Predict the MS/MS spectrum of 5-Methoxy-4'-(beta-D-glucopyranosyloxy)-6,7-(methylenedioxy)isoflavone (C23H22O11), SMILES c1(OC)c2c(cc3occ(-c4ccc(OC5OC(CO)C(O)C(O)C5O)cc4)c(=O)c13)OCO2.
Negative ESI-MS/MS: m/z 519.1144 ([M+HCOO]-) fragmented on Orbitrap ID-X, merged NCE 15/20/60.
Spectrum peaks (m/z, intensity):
+++ (>30%):
311.0544 44.9978
++ (5-30%):
519.1127 296.0311 267.0283
+ (<5%):
268.0367 239.0342 224.0472 161.0451
